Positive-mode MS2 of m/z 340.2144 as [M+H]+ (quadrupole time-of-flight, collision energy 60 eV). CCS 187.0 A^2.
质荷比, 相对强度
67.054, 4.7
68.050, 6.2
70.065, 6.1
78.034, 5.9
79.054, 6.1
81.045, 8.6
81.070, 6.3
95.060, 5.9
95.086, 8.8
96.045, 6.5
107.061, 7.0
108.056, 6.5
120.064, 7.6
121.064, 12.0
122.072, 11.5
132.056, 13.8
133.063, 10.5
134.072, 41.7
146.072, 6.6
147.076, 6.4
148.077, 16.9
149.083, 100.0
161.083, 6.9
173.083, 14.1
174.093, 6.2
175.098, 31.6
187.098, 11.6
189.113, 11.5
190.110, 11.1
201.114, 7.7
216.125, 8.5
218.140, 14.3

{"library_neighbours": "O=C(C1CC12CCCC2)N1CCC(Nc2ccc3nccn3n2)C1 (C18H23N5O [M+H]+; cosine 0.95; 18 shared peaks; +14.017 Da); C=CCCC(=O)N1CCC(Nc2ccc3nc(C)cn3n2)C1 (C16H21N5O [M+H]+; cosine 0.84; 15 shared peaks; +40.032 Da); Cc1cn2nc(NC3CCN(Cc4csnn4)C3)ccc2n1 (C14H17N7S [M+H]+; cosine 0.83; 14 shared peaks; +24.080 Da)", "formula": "C19H25N5O", "smiles": "Cc1cn2nc(NC3CCN(C(=O)C4CC45CCCC5)C3)ccc2n1", "name": "N-{2-methylimidazo[1,2-b]pyridazin-6-yl}-1-{spiro[2.4]heptane-1-carbonyl}pyrrolidin-3-amine"}
